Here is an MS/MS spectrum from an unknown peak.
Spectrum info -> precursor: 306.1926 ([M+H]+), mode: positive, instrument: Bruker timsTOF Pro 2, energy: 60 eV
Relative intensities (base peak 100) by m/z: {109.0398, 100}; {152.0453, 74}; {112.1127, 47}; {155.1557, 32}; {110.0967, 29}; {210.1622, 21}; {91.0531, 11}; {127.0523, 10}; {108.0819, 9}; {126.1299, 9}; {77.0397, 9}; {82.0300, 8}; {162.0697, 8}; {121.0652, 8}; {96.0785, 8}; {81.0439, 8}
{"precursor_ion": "C15H24N5O2+", "fragments": "152.0453 C6H6N3O2+; 112.1127 C7H14N+; 110.0967 C7H12N+; 109.0398 C5H5N2O+; 91.0531 C7H7+", "formula": "C15H23N5O2", "smiles": "COc1ccnc(CNC(=O)N2CCC3(CCN(C)C3)C2)n1"}
